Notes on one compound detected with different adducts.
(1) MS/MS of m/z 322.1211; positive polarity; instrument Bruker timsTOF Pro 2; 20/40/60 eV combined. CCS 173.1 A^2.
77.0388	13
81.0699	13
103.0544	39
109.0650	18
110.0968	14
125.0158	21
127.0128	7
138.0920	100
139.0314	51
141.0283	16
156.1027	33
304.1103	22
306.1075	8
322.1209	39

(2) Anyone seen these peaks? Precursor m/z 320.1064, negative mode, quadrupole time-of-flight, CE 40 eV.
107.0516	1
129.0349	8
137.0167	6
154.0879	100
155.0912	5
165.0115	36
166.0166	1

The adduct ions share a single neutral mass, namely 321.1138 from 322.1211 as [M+H]+, 321.1137 from 320.1064 as [M-H]-.
{"formula": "C17H20ClNO3", "fragments": "from the [M-H]- precursor, 165.0115 C9H6ClO-; 154.0879 C8H12NO2-; 137.0167 C8H6Cl-; 129.0349 C9H5O-", "smiles": "O=C(O)C1CC12CCN(C(=O)CCc1ccccc1Cl)CC2"}
